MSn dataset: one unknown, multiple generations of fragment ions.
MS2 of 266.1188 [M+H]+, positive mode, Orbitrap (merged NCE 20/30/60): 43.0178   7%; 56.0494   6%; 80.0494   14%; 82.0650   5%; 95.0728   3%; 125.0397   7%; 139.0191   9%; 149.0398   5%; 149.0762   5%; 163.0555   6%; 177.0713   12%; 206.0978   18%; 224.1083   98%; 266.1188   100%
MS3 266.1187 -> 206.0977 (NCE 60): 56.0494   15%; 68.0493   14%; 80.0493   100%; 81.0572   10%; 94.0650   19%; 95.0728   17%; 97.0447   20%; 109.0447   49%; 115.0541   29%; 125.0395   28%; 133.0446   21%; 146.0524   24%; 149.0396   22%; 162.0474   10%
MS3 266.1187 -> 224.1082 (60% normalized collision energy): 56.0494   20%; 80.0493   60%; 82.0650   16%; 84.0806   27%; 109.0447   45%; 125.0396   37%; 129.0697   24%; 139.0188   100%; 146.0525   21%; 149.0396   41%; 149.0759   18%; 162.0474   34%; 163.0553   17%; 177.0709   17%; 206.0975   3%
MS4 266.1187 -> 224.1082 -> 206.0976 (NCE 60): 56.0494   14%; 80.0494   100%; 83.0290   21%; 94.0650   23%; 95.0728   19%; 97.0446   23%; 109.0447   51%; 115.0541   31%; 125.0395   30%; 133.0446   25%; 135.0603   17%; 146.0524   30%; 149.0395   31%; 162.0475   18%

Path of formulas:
C14H17FNO3+ -(C2H4O2)-> C12H13FNO+
C14H17FNO3+ -(C2H2O)-> C12H15FNO2+ -(H2O)-> C12H13FNO+
1. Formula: C14H16FNO3
2. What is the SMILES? CC(=O)N1CCC(C(=O)c2cc(F)ccc2O)CC1
